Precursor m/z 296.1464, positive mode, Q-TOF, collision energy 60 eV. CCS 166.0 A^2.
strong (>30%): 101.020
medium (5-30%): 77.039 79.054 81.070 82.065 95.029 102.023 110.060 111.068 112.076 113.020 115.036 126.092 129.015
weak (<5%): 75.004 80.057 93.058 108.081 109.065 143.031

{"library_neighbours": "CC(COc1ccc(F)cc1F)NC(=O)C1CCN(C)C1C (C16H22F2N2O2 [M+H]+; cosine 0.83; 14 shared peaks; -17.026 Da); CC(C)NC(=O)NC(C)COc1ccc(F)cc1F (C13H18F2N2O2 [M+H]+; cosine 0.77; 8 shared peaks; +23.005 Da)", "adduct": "[M+H]+", "neutral_mass": "295.1384", "formula": "C16H19F2NO2", "precursor_ion": "C16H20F2NO2+", "groups": "amide; benzene ring; aryl fluoride; alkyne", "smiles": "c1cc(F)cc(F)c1OCC(C)NC(=O)C(C)(C)CC#C"}
